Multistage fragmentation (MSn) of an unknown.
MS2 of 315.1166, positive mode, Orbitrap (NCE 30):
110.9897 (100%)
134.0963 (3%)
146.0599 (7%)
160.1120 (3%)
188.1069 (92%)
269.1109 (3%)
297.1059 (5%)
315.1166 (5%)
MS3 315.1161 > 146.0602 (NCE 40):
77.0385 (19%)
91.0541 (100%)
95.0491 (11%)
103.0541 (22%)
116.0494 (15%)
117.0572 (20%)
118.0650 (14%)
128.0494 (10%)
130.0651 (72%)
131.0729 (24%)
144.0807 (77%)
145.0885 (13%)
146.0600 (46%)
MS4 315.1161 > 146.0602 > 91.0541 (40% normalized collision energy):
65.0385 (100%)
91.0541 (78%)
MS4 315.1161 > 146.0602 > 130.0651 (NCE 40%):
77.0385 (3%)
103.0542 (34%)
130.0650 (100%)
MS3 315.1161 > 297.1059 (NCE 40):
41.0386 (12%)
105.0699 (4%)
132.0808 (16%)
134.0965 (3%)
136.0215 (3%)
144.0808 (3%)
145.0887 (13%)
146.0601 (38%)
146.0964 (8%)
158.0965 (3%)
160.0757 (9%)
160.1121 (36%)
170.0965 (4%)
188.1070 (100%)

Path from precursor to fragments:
C17H19N2O2S+ -(C8H11NOS)-> C9H8NO+ -(C2HNO)-> C7H7+
C17H19N2O2S+ -(C8H11NOS)-> C9H8NO+ -(O)-> C9H8N+
C17H19N2O2S+ -(H2O)-> C17H17N2OS+
Adduct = [M+H]+
Formula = C17H18N2O2S
Smiles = s1cccc1C(=O)NC1CCN(c2cc(C)cc(C)c2)C1=O
